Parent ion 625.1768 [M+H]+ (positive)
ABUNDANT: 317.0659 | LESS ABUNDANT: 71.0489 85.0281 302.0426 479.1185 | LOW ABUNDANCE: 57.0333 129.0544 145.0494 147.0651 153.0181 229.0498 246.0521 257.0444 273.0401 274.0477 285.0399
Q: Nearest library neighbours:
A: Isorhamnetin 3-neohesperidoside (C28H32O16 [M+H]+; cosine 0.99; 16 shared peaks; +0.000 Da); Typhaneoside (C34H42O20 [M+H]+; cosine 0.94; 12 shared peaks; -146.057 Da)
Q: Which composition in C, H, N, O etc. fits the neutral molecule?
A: C28H32O16
Q: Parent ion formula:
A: C28H33O16+
Q: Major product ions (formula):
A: 479.1185 C22H23O12+, 317.0659 C16H13O7+, 302.0426 C15H10O7+, 285.0399 C15H9O6+, 274.0477 C14H10O6+, 129.0544 C6H9O3+, 85.0281 C4H5O2+, 71.0489 C4H7O+
Q: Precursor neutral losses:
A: C6H10O4 (an anhydro-deoxyhexose) to 479.1185
Q: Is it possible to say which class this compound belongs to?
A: Flavonoid glycosides
Q: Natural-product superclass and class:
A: Shikimates and Phenylpropanoids; Flavonoids; Flavonols
Q: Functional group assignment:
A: phenol; alcohol; methoxy; glycoside; benzene ring
Q: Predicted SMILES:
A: COc1cc(-c2oc3cc(O)cc(O)c3c(=O)c2OC2OC(COC3OC(C)C(O)C(O)C3O)C(O)C(O)C2O)ccc1O
Q: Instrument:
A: Orbitrap ID-X
Q: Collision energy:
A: merged NCE 15/20/60
